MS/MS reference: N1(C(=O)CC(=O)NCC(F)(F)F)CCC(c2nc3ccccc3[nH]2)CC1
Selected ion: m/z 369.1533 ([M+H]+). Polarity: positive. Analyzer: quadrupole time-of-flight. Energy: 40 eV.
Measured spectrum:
strong (>30%): 202.1348 228.1139
medium (5-30%): 185.1082 200.1191 270.1239
weak (<5%): 107.0608 119.0609
CCS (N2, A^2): 180.0
